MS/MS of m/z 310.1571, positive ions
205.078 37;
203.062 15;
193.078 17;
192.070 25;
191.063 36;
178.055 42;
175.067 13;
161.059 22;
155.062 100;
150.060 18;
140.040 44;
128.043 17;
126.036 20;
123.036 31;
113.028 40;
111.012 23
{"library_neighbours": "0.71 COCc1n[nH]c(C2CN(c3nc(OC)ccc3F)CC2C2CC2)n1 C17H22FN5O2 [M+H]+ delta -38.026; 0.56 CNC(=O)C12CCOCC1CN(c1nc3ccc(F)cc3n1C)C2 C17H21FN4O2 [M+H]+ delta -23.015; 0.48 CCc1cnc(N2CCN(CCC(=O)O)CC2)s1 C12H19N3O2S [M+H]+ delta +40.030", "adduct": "[M+H]+", "neutral_mass": "309.1489", "candidate_formulas": "C15H20FN3O3 (+3.1 ppm), C13H17F2N7 (-4.9 ppm), C12H24FN3O3S (-7.8 ppm); 29 CHNOPSFCl formulas within 10 ppm", "formula": "C15H20FN3O3", "smiles": "CNC(=O)C12CCOCC1CN(c1nc(OC)ccc1F)C2", "instrument": "Bruker timsTOF Pro 2", "collision_energy": "60 eV", "ccs": "166.6"}
